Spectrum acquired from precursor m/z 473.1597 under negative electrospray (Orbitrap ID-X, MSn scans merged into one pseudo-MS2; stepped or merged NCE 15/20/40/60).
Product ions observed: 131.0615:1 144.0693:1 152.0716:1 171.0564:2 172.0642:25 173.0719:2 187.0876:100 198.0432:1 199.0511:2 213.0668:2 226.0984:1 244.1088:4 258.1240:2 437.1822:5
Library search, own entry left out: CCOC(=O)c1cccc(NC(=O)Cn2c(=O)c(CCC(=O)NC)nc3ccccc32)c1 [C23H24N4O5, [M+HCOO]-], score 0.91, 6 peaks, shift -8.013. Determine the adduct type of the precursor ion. [M+Cl]-. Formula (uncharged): C23H26N4O5. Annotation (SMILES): CCNC(=O)CCc1nc2ccccc2n(CC(=O)Nc2cc(OC)cc(OC)c2)c1=O. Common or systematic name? 3-(4-{[(3,5-DIMETHOXYPHENYL)CARBAMOYL]METHYL}-3-OXO-3,4-DIHYDROQUINOXALIN-2-YL)-N-ETHYLPROPANAMIDE.
